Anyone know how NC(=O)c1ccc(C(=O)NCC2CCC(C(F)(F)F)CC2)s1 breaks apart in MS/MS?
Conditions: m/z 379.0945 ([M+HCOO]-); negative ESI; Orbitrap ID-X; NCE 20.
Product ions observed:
ProductMz,height
44.998,214
126.002,699
333.089,1000
